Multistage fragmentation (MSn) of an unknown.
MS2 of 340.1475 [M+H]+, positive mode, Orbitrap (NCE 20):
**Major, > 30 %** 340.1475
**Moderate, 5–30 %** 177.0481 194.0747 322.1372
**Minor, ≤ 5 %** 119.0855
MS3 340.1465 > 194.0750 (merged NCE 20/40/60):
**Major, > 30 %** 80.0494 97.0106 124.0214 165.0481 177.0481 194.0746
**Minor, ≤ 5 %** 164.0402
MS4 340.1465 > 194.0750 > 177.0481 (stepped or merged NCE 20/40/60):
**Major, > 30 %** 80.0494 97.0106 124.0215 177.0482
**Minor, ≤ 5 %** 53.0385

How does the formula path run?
C19H22N3OS+ -(C10H10O)-> C9H12N3S+ -(H3N)-> C9H9N2S+
- Chemical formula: C19H21N3OS
- SMILES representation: CCC(C(=O)NCCc1ncc(-c2cccs2)[nH]1)c1ccccc1
